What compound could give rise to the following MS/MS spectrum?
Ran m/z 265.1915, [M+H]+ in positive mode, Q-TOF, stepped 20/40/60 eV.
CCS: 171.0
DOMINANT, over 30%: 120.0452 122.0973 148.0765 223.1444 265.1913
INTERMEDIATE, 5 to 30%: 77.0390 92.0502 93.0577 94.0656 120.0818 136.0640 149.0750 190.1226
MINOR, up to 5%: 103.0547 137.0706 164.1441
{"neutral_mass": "264.1838", "precursor_ion": "C15H25N2O2+", "fragments": "223.1444 C12H19N2O2+, 148.0765 C9H10NO+, 122.0973 C8H12N+, 120.0452 C7H6NO+, 94.0656 C6H8N+", "neutral_losses": "C3H6 (propene) to 223.1444", "diagnostic_ions": "77.0390 = phenyl", "formula": "C15H24N2O2", "rdbe": "5", "groups": "amide, alcohol, aniline nitrogen, benzene ring", "smiles": "CCN(c1ccc(C(=O)NCC(C)O)cc1)C(C)C"}
